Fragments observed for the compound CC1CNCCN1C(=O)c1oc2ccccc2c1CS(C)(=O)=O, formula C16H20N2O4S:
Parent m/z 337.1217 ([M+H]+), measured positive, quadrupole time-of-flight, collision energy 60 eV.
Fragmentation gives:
175.040;32, 159.045;1000 C10H7O2+
156.003;22, 147.045;37 C9H7O2+
131.050;132 C9H7O+, 115.055;75 C9H7+
103.055;542 C8H7+, 102.047;37 C8H6+
98.085;94 C5H10N2+, 97.077;170 C5H9N2+
91.055;31 C7H7+, 83.062;45 C4H7N2+
77.040;122 C6H5+
Ion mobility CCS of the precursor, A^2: 174.7
